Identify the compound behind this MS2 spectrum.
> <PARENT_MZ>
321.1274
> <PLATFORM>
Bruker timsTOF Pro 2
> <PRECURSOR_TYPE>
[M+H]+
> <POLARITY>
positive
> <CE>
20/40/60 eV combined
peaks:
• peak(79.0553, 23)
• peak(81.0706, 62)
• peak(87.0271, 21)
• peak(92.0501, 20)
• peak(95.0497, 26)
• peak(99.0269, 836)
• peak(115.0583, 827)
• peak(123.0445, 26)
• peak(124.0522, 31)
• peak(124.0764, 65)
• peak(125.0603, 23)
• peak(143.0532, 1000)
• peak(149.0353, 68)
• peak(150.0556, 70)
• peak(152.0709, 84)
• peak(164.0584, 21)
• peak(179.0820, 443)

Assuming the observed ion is [M+H]+, M is 321.1274 - 1.0073 = 320.1201 Da.
Formula: C16H20N2O3S, +2.1 ppm, RDBE 8 (one of 55 candidates at 10 ppm).
Peak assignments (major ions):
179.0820 C9H11N2O2+, loss of C7H10OS
124.0522 C7H8O2+, loss of C9H13N2OS
115.0583 C6H11S+, loss of C10H10N2O3
99.0269 C5H7S+, loss of C11H14N2O3
81.0706 C6H9+, loss of C10H12N2O3S
Result: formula C16H20N2O3S, SMILES COc1ccc(-c2noc(CC3CCSCC3)n2)c(OC)c1
